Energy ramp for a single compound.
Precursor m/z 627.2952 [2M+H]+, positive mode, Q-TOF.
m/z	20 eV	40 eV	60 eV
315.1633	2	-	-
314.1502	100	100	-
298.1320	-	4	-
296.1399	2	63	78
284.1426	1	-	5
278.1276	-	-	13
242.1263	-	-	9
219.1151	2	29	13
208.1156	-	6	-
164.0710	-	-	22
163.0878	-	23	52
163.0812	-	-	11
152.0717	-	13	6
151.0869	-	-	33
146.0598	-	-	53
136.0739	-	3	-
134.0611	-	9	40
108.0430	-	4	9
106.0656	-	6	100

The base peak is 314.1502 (C17H20N3O3+) when the collision energy is low and 106.0656 (C7H8N+) when it is high.
Formula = C17H19N3O3
Smiles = Cc1cnc(C(=O)NC2CCOC2c2ccc(=O)[nH]c2)cc1C
